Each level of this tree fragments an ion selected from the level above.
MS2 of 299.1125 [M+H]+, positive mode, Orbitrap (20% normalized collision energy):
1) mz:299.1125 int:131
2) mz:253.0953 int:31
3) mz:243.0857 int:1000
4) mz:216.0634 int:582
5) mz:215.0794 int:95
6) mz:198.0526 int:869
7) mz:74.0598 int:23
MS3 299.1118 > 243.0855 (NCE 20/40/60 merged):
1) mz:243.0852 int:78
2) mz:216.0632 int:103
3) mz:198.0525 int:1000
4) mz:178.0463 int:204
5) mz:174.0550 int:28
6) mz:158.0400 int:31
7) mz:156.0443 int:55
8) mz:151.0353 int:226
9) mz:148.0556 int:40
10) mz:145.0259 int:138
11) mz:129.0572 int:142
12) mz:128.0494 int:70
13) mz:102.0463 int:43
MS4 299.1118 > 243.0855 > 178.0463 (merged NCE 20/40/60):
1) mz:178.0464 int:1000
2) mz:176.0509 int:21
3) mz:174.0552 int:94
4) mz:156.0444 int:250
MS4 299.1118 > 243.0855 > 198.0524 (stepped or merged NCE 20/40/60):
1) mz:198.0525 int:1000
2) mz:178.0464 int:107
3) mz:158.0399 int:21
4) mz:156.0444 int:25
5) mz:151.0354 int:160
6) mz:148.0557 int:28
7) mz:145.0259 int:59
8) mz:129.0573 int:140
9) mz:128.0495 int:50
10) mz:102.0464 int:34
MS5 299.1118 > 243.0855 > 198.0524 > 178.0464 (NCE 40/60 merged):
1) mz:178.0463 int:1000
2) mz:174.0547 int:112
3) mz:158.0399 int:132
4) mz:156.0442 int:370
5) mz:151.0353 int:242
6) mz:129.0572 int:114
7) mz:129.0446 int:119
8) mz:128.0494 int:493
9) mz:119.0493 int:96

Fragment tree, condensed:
C13H14F3N4O+ -(C3H4O)-> C10H10F3N4+ -(H3N3)-> C10H7F3N+ -(FH)-> C10H6F2N+
Write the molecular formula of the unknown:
C13H13F3N4O
Annotated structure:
CCC(=O)NCc1cn(-c2cccc(C(F)(F)F)c2)nn1
State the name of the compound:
N-({1-[3-(trifluoromethyl)phenyl]-1H-1,2,3-triazol-4-yl}methyl)propanamide
